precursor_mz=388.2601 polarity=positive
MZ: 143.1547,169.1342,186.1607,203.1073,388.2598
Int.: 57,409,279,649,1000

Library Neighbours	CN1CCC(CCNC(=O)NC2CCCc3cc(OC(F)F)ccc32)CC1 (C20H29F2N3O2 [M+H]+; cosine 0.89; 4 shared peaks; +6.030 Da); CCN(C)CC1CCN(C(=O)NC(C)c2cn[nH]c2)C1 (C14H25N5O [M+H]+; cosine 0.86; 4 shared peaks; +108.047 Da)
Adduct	[M+H]+
Neutral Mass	387.2522
Formula	C22H33N3O3
Smiles	CCCN1CCC(CNC(=O)NC2(c3ccc4c(c3)OCCO4)CCCC2)C1
Instrument	Bruker timsTOF Pro 2
Collision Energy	20 eV
Ccs	194.2
